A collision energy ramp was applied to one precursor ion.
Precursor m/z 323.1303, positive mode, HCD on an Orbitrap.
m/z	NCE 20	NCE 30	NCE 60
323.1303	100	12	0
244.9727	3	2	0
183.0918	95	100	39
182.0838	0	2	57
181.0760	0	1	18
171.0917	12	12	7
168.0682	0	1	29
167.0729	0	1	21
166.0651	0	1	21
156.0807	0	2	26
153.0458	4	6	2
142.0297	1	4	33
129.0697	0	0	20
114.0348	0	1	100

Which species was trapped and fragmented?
[M+H]+
Key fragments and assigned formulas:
183.0918 C12H11N2+; 182.0838 C12H10N2+; 181.0760 C12H9N2+; 171.0917 C11H11N2+; 168.0682 C11H8N2+; 166.0651 C12H8N+; 156.0807 C11H10N+
Elemental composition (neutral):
C18H15FN4O
Can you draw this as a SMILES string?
O=C(c1ccc(F)cn1)N1CCc2c(cnn2-c2ccccc2)C1
